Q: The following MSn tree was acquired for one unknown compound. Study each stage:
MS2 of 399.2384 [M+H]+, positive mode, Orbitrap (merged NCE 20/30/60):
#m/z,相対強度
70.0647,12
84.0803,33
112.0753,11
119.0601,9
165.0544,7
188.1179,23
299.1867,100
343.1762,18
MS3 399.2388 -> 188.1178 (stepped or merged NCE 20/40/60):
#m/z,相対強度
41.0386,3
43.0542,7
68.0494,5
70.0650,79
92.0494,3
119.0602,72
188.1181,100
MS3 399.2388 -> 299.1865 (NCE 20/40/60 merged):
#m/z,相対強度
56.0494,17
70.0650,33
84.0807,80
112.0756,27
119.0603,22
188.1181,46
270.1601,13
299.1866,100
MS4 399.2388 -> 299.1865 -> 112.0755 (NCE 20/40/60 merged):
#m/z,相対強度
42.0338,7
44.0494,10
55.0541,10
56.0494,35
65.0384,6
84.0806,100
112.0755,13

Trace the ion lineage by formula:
C22H31N4O3+ -(C11H17NO3)-> C11H14N3+
C22H31N4O3+ -(C5H8O2)-> C17H23N4O+ -(C11H13N3)-> C6H10NO+
Question: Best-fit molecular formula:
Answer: C22H30N4O3
Question: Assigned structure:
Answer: CC(C)(C)OC(=O)N1CCCC(C(=O)N2CCC(n3cnc4ccccc43)C2)C1
